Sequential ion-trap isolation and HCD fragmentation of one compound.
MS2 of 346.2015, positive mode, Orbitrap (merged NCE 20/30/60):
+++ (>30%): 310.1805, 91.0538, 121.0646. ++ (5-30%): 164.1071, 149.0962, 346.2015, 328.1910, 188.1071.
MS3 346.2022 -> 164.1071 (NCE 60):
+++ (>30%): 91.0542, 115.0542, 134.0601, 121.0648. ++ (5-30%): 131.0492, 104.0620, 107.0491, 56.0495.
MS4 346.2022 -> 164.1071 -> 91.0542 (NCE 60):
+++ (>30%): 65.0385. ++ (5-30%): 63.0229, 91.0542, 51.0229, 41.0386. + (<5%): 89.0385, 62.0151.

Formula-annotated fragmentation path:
C20H28NO4+ -(C10H14O3)-> C10H14NO+ -(C3H7NO)-> C7H7+
1. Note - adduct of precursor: [M+H]+
2. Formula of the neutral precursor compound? C20H27NO4
3. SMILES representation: COc1ccc(C(O)C(C)NC(C)C(O)c2ccc(OC)cc2)cc1
